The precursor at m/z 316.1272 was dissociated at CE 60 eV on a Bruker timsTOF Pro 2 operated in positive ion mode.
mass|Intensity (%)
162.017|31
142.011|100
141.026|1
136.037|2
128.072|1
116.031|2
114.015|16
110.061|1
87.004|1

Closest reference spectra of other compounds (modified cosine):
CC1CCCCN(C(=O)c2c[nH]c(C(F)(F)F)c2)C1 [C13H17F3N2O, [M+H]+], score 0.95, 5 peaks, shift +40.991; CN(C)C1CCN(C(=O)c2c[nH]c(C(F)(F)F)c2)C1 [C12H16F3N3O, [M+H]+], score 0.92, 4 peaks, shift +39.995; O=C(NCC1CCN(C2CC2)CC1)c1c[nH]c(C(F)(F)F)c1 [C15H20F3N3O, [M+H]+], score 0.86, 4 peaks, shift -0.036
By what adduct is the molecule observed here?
[M+H]+
Which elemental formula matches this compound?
C14H16F3N3O2
DBE:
7
Structure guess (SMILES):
O=C(NC1CN(C(=O)c2c[nH]c(C(F)(F)F)c2)C1)C1CCC1
